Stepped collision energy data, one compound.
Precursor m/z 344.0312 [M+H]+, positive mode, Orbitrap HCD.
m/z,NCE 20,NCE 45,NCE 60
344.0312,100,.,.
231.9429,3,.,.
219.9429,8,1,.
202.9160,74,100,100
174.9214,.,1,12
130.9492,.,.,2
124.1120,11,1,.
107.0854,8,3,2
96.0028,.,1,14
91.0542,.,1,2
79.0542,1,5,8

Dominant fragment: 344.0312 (C14H19BrNO2S+) at low energy, 202.9160 (C6H4BrOS+) at high energy.
Key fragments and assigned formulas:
202.9160 C6H4BrOS+; 174.9214 C5H4BrS+; 124.1120 C8H14N+; 96.0028 C5H4S+
Which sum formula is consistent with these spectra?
C14H18BrNO2S
Molecular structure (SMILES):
Cc1cc(C(=O)N2CCC3(CO)CCCC23)c(Br)s1
Title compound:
[(3aS,6aR)-1-(2-bromo-5-methylthiophene-3-carbonyl)-octahydrocyclopenta[b]pyrrol-3a-yl]methanol
